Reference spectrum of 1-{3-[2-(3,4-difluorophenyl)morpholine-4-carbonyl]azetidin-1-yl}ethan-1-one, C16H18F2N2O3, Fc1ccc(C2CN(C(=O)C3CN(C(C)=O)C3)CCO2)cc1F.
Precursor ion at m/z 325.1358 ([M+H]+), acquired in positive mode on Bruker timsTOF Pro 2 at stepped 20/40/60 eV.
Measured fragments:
#ProductMz	Rel. Int.
127.0357	21
141.0512	11
182.0777	26
200.0882	21
212.0886	100
254.0992	24
284.1093	47
325.1360	54
